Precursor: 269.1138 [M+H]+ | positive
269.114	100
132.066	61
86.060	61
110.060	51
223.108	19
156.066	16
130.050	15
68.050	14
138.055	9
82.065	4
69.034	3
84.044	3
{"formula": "C12H16N2O5", "neutral_losses": "CH2O2 (formic acid (or H2O + CO)) to 223.108", "smiles": "Cc1noc(C)c1CC(=O)N1CCOCC1C(=O)O", "instrument": "Bruker timsTOF Pro 2", "collision_energy": "stepped 20/40/60 eV", "ccs": "159.8"}
